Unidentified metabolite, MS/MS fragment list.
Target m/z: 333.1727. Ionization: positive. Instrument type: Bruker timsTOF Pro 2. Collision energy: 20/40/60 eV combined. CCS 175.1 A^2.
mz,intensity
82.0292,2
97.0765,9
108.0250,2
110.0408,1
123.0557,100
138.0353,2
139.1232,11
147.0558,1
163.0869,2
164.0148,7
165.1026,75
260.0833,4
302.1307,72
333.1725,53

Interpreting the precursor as [M+H]+ gives M = 333.1727 - 1.0073, i.e. 332.1654 Da.
Within 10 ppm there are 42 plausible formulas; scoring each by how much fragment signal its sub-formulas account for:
C10H21FN10S -0.4 ppm, 99%
C17H21FN4O2 +1.7 ppm, 100%
C12H22ClFN8 +4.3 ppm, 99%
C20H20N4O +5.2 ppm, 99%
C10H18F2N10O +6.4 ppm, 100%
Product-ion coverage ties C17H21FN4O2 with C10H18F2N10O; formula assigned as C17H21FN4O2 (+1.7 ppm, RDBE 9).
Fragment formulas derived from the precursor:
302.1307 C16H17FN3O2+, loss of methylamine (CH5N)
260.0833 C13H11FN3O2+, loss of C4H11N
165.1026 C9H13N2O+, loss of C8H9FN2O
164.0148 C8H3FNO2+, loss of C9H19N3
139.1232 C8H15N2+, loss of C9H7FN2O2
123.0557 C6H7N2O+, loss of C11H15FN2O
97.0765 C5H9N2+, loss of C12H13FN2O2
Candidate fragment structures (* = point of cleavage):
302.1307 *C(=O)c1cc(NC(=O)c2c(C)nn(CCC)c2C)ccc1F
260.0833 *C(=O)c1cc(NC(=O)c2c(C)nn(*)c2C)ccc1F
165.1026 *C(=O)c1c(C)nn(CCC)c1C
164.0148 *C(=O)Nc1ccc(F)c(C(*)=O)c1
Best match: CCCn1nc(C)c(C(=O)Nc2ccc(F)c(C(=O)NC)c2)c1C [C17H21FN4O2]
